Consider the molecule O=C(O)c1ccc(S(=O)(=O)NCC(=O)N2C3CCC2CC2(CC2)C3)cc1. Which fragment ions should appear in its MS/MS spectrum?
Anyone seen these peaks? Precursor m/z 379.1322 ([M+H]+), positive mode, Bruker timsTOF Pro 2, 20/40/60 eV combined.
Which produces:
379.133 100 C18H23N2O5S+
121.102 36 C9H13+
138.129 18 C9H16N+
121.030 18 C7H5O2+
93.071 12 C7H9+
79.055 12 C6H7+
184.991 12 C7H5O4S+
259.039 8
96.082 8 C6H10N+
214.018 8 C8H8NO4S+
77.039 6 C6H5+
149.036 6
95.086 6 C7H11+
164.108 4 C10H14NO+
91.055 3 C7H7+
82.066 3 C5H8N+
Ion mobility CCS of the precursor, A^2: 193.2
